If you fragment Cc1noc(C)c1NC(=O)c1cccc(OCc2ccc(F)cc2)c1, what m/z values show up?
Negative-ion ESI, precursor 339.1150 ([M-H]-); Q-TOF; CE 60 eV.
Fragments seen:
| m/z | rel. int. | ion |
|---|---|---|
| 91.019 | 3 | C6H3O- |
| 92.027 | 44 | C6H4O- |
| 109.039 | 2 | C5H5N2O- |
| 118.030 | 100 | C7H4NO- |
| 144.045 | 7 |  |
| 146.025 | 45 | C8H4NO2- |
| 160.040 | 6 |  |
